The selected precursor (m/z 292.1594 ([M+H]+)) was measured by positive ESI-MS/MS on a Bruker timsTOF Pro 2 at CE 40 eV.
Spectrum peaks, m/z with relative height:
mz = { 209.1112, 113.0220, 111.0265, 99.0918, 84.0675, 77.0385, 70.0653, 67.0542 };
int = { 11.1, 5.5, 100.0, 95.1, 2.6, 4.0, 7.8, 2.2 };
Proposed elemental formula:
C14H21N5S
Proposed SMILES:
CC(c1ccsc1)N1CCN(Cc2nncn2C)CC1
